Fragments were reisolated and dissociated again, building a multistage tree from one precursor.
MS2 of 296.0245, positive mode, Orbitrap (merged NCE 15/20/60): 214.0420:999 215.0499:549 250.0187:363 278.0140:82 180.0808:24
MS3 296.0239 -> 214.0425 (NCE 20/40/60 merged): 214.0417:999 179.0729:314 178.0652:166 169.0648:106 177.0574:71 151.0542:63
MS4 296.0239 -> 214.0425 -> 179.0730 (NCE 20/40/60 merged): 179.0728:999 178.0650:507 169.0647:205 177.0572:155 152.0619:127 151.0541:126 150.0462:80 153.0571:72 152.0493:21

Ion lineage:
C14H12Cl2NO2+ -(CH3ClO2)-> C13H9ClN+ -(Cl)-> C13H9N+
What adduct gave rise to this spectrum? [M+H]+
Suggest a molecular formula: C14H11Cl2NO2
How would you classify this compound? Halobenzenes
Which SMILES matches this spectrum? O=C(O)Cc1ccccc1Nc1c(Cl)cccc1Cl
Compound: diclofenac
